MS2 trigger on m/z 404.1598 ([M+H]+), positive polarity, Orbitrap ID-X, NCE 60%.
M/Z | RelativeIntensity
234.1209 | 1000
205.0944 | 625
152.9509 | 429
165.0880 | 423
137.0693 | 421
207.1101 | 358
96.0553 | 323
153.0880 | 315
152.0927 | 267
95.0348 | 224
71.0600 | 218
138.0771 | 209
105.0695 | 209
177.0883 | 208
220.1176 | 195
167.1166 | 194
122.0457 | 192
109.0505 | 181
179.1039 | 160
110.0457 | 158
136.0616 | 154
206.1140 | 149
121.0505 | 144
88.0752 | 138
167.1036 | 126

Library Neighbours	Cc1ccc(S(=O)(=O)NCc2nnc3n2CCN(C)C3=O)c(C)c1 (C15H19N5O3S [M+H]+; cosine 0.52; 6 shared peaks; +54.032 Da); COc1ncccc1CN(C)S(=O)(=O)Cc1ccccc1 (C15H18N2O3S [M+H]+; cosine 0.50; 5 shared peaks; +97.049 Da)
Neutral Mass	403.1539
Formula	C16H21N9O2S
Fragments	234.1209 C8H12N9+, 207.1101 C7H11N8+, 205.0944 C7H9N8+, 177.0883 C7H9N6+, 152.0927 C6H10N5+
Smiles	Cc1ccc(S(=O)(=O)N(c2nc(N(C)C)nc(N(C)C)n2)n2cnnc2)cc1
